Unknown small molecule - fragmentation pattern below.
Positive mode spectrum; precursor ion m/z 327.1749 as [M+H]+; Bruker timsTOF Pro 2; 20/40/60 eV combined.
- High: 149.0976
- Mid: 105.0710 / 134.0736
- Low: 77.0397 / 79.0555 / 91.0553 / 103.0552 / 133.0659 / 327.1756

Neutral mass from [M+H]+: 327.1749 - 1.0073 = 326.1676 Da.
Formula: C16H26N2O3S, +3.7 ppm, RDBE 5 (one of 37 candidates at 10 ppm).
Reading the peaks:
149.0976 C10H13O+, loss of C6H14N2O2S
134.0736 C9H10O+, loss of C7H17N2O2S
105.0710 C8H9+, loss of C8H18N2O3S
91.0553 C7H7+, loss of C9H20N2O3S; benzyl/tropylium
Annotation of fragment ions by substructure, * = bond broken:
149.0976 *Cc1cc(C)c(OC)c(C)c1
134.0736 *c1cc(C)c(OC)c(C)c1
105.0710 *c1cc(C)c(*)c(C)c1
Taken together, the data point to CCNS(=O)(=O)C1CCN(Cc2cc(C)c(OC)c(C)c2)C1 (C16H26N2O3S).
